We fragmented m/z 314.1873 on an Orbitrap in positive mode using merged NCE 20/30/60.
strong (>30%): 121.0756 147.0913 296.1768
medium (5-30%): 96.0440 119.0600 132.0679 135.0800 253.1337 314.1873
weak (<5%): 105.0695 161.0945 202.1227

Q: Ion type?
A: [M+H]+
Q: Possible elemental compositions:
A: C16H28NO3P (-2.1 ppm), C8H24FN9OS (-2.7 ppm), C9H25FN7O2P (+2.8 ppm), C18H23N3O2 (+3.2 ppm), C12H25F2N3O4 (-4.1 ppm); 13 CHNOPSFCl formulas within 5 ppm
Q: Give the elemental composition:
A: C18H23N3O2
Q: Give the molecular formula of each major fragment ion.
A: 147.0913 C9H11N2+, 135.0800 C9H11O+, 132.0679 C8H8N2+, 121.0756 C7H9N2+, 119.0600 C7H7N2+
Q: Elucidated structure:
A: C(O)(CN1CCN(c2ccccn2)CC1)c1ccc(OC)cc1
Q: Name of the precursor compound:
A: 1-(4-METHOXYPHENYL)-2-[4-(PYRIDIN-2-YL)PIPERAZIN-1-YL]ETHAN-1-OL
